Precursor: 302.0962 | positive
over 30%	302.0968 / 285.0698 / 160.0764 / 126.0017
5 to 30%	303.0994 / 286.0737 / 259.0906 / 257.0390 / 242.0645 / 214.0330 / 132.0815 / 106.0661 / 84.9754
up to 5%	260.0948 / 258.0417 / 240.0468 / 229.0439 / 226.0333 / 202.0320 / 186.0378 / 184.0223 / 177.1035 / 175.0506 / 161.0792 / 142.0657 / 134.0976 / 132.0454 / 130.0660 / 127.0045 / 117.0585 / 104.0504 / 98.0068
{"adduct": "[M+H]+", "candidate_formulas": "C10H18F2NO5P (-0.5 ppm), C15H15N3O2S (+1.4 ppm), C8H18ClFN5O2P (+6.2 ppm), C17H16ClNO2 (+6.5 ppm); 45 CHNOPSFCl formulas within 10 ppm", "formula": "C15H15N3O2S", "fragments": "285.0698 C15H13N2O2S+, 259.0906 C14H15N2OS+, 257.0390 C13H9N2O2S+, 160.0764 C10H10NO+, 126.0017 C5H4NOS+", "smiles": "Cc1nscc1C(=O)N1CCCc2cc(C(N)=O)ccc21", "instrument": "Bruker timsTOF Pro 2", "collision_energy": "20/40/60 eV combined", "ccs": "174.1"}
